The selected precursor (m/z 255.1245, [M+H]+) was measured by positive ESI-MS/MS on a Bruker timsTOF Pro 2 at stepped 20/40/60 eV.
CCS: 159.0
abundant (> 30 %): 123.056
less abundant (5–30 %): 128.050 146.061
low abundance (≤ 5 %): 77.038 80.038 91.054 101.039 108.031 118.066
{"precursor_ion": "C14H15N4O+", "formula": "C14H14N4O", "smiles": "CCc1cc(C(=O)Nc2ccc(CC#N)cc2)[nH]n1", "name": "N-[4-(cyanomethyl)phenyl]-3-ethyl-1H-pyrazole-5-carboxamide"}
